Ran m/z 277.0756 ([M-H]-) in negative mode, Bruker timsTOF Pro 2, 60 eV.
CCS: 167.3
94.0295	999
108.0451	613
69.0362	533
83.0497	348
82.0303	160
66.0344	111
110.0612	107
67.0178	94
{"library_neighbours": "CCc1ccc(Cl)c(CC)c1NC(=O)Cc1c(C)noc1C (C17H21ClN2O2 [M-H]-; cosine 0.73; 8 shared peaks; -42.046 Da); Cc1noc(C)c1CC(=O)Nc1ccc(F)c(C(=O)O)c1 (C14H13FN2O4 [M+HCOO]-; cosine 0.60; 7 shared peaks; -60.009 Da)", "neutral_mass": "278.0822", "candidate_formulas": "C10H16FN2O4P (-1.1 ppm), C14H15ClN2O2 (+2.4 ppm), C20H10N2 (-5.5 ppm), C9H12F6N2O (-9.0 ppm), C10H19N2O3PS (-9.1 ppm); 39 CHNOPSFCl formulas within 10 ppm", "formula": "C14H15ClN2O2", "rdbe": "8", "groups": "amide, benzene ring, aryl chloride", "smiles": "Cc1ccc(NC(=O)Cc2c(C)noc2C)cc1Cl"}
